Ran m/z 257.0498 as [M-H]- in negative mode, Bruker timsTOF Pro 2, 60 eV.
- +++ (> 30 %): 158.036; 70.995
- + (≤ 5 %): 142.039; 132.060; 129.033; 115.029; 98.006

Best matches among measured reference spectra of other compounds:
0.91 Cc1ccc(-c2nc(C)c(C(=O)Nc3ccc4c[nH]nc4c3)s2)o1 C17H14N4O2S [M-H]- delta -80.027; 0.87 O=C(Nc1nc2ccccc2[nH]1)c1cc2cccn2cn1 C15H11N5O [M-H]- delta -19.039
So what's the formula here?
C12H10N4OS
Precursor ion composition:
C12H9N4OS-
Enter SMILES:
Cc1ncsc1C(=O)Nc1nc2ccccc2[nH]1
Chemical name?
N-(1H-1,3-benzodiazol-2-yl)-4-methyl-1,3-thiazole-5-carboxamide
